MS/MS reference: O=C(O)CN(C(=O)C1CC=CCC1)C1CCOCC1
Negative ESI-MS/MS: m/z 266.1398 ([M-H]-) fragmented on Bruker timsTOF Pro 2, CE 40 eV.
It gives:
158.083 100 C7H12NO3-
222.151 18 C13H20NO2-
109.066 14 C7H9O-
138.092 14 C8H12NO-
120.082 12 C8H10N-
107.051 8 C7H7O-
142.088 7 C7H12NO2-
121.065 7 C8H9O-
119.050 5 C8H7O-
136.077 5 C8H10NO-
123.081 5 C8H11O-
174.128 4 C12H16N-
164.109 4 C10H14NO-
110.060 3 C6H8NO-
82.030 3 C4H4NO-
192.138 3 C12H18NO-
137.097 3
112.076 2 C6H10NO-
CCS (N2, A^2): 167.0
